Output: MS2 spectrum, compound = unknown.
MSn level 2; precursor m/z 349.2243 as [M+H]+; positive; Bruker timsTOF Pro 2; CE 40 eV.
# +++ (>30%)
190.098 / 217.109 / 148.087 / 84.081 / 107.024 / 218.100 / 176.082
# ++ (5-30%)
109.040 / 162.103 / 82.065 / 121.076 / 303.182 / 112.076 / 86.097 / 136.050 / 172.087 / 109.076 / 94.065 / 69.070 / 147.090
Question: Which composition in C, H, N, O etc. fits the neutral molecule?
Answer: C18H28N4O3
Question: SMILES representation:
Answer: C1CN(c2oc(C)nc2C#N)CCC1C(=O)NC(COCC)C(C)C
Question: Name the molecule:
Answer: 1-(4-cyano-2-methyl-1,3-oxazol-5-yl)-N-(1-ethoxy-3-methylbutan-2-yl)piperidine-4-carboxamide
